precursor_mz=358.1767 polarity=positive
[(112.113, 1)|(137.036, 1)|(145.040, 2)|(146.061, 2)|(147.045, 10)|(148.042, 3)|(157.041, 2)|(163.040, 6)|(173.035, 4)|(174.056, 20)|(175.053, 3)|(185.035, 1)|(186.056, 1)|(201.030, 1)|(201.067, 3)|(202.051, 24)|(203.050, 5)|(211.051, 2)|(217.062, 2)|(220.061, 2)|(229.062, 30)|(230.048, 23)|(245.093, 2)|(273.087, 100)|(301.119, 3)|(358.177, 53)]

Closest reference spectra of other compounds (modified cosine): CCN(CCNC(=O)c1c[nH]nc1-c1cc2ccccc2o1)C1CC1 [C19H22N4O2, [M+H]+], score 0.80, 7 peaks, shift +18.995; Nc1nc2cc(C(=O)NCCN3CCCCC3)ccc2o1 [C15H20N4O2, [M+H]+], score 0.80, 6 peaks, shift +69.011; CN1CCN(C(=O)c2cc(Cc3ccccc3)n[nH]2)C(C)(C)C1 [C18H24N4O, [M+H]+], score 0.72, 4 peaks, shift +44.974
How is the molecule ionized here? [M+H]+
Candidate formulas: C12H23N9O2S (-0.3 ppm), C19H23N3O4 (+1.6 ppm), C16H33ClFNS2 (-9.2 ppm); 55 CHNOPSFCl formulas within 10 ppm
Which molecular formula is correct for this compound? C19H23N3O4
Which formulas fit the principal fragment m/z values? 273.087 C14H13N2O4+; 229.062 C12H9N2O3+; 202.051 C11H8NO3+
What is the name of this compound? N-{2-[cyclopropyl(ethyl)amino]ethyl}-5-(2,3-dihydro-1,4-benzodioxin-6-yl)-1,3-oxazole-4-carboxamide
Identify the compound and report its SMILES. CCN(CCNC(=O)c1ncoc1-c1ccc2c(c1)OCCO2)C1CC1
Which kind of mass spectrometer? Bruker timsTOF Pro 2
Which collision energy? stepped 20/40/60 eV
Collision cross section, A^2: 184.2
